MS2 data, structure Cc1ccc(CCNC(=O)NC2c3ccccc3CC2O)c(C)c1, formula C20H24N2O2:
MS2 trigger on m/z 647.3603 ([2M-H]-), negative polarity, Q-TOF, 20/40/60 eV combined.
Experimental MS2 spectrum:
strong (>30%): 130.068 [C9H8N-] 305.166 [C20H21N2O-] 323.177 [C20H23N2O2-]
medium (5-30%): 148.076 [C9H10NO-]
